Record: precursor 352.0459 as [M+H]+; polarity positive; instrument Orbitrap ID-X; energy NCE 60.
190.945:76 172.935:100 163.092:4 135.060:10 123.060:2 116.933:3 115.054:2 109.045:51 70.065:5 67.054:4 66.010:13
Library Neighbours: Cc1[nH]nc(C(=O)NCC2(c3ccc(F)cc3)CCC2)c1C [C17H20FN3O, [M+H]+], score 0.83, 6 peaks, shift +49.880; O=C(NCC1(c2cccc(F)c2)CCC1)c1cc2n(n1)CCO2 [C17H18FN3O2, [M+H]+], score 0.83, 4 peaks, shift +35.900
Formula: C15H15BrFN3O
Precursor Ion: C15H16BrFN3O+
Fragments: 172.935 C4H2BrN2O+; 163.092 C11H12F+; 135.060 C9H8F+; 109.045 C7H6F+; 70.065 C4H8N+; 67.054 C5H7+; 66.010 C4H2O+
Smiles: O=C(c1[nH]ncc1Br)N1CCCC1Cc1cccc(F)c1
